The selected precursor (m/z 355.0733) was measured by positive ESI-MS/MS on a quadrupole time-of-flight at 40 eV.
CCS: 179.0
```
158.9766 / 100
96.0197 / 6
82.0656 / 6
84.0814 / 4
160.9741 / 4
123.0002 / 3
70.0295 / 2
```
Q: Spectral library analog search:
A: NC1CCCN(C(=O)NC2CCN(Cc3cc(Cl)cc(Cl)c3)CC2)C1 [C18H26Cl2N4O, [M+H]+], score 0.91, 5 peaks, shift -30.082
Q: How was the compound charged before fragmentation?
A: [M+H]+
Q: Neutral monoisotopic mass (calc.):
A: 354.0650
Q: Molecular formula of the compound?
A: C15H16Cl2N4O2
Q: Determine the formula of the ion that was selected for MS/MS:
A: C15H17Cl2N4O2+
Q: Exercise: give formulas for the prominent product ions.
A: 158.9766 C7H5Cl2+; 96.0197 C3H2N3O+; 84.0814 C5H10N+; 82.0656 C5H8N+
Q: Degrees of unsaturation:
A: 9
Q: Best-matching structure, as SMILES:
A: O=C(c1c[nH]nn1)N1CCC(OCc2ccc(Cl)c(Cl)c2)CC1
